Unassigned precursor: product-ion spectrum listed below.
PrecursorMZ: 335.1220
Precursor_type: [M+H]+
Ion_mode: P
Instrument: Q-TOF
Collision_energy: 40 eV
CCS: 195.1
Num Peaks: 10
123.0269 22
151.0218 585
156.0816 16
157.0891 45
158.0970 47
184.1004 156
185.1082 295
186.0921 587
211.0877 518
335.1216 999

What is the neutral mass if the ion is [M+H]+? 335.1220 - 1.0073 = 334.1147 Da.
Accurate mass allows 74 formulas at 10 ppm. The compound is C20H18N2OS (+2.2 ppm, 13 rings plus double bonds).
Consistent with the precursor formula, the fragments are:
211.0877 C13H11N2O+, loss of C7H8S
185.1082 C12H13N2+, loss of C8H6OS
184.1004 C12H12N2+, loss of C8H7OS
151.0218 C8H7OS+, loss of C12H12N2
Each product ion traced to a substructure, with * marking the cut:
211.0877 *C(=O)Nc1ccc(-c2ccncc2)c(C)c1
185.1082 *Nc1ccc(-c2ccncc2)c(C)c1
184.1004 *Nc1ccc(-c2ccncc2)c(C)c1
151.0218 *C(=O)c1cc2c(s1)CCC2
Structure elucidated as Cc1cc(NC(=O)c2cc3c(s2)CCC3)ccc1-c1ccncc1; its formula is C20H18N2OS.
